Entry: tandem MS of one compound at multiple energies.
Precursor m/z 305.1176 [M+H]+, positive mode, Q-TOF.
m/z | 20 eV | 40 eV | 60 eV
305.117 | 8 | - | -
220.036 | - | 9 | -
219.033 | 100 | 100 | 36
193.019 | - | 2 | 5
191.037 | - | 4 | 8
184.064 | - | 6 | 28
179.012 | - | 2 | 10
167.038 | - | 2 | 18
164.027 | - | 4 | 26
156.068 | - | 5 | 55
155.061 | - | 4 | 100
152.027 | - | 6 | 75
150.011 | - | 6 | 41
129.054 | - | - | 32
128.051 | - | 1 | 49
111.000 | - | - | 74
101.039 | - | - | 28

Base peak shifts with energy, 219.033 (C11H8ClN2O+) first, then 155.061 (C10H7N2+) at the top of the ramp.
Q: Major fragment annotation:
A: 219.033 C11H8ClN2O+; 156.068 C10H8N2+; 155.061 C10H7N2+; 111.000 C6H4Cl+
Q: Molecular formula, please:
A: C15H17ClN4O
Q: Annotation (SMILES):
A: Cc1c(C(=O)N2CCNCC2)cnn1-c1ccccc1Cl
Q: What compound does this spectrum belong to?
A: 1-[1-(2-chlorophenyl)-5-methyl-1H-pyrazole-4-carbonyl]piperazine
